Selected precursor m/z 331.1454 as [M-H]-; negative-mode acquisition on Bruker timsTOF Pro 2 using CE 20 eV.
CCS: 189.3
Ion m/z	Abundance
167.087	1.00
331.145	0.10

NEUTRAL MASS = 332.1525
CANDIDATE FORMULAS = C21H20N2O2 (+0.6 ppm), C18H24ClF3 (+2.4 ppm), C13H24N4O4S (+2.6 ppm), C17H26ClFO3 (-8.4 ppm); 52 CHNOPSFCl formulas within 10 ppm
FORMULA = C21H20N2O2
FRAGMENTS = 167.087 C13H11-
GROUPS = amide, benzene ring, pyridine
SMILES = Cn1cc(C(=O)NCC(c2ccccc2)c2ccccc2)ccc1=O
